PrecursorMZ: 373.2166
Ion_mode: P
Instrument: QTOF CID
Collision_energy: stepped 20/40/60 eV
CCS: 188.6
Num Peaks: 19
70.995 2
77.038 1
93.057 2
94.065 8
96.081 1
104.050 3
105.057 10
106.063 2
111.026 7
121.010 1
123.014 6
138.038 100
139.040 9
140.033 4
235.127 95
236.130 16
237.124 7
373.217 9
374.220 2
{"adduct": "[M+H]+", "candidate_formulas": "C19H28N6S (-0.8 ppm), C12H33N6O3PS (+5.6 ppm), C17H31F3O5 (-8.2 ppm); 55 CHNOPSFCl formulas within 10 ppm", "formula": "C19H28N6S", "smiles": "CN(Cc1nccc(N)n1)C1CCCN(Cc2cnc(C3CC3)s2)CC1"}
